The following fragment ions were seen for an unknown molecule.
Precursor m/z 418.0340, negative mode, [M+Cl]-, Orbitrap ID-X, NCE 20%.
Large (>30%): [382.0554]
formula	C12H21N3O5S3
name	Brinzolamide
smiles	CCNC1CN(CCCOC)S(=O)(=O)c2sc(S(N)(=O)=O)cc21
